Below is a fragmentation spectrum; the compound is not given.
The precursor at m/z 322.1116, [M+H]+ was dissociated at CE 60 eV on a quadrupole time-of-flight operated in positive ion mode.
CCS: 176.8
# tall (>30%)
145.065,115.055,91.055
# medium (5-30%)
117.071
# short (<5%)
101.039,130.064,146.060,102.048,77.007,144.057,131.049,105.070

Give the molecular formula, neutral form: C16H19NO4S. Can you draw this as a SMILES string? CCS(=O)(=O)C1CN(C(=O)Cc2coc3cc(C)ccc23)C1. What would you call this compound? 1-[3-(ethanesulfonyl)azetidin-1-yl]-2-(6-methyl-1-benzofuran-3-yl)ethan-1-one.
